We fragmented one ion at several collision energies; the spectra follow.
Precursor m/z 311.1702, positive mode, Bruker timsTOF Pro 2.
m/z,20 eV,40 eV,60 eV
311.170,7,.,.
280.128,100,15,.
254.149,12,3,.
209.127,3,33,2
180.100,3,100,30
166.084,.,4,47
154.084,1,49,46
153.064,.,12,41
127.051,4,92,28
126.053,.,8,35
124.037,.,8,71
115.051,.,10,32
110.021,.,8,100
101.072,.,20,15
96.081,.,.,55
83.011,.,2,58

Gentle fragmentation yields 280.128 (C11H17F3N3O2+) as the main ion, while stronger fragmentation makes 110.021 (C3H3F3N+) the main ion.
{"adduct": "[M+H]+", "formula": "C12H21F3N4O2", "smiles": "CNC(=O)NC(=O)CN1CCN(CC(F)(F)F)CC1(C)C"}
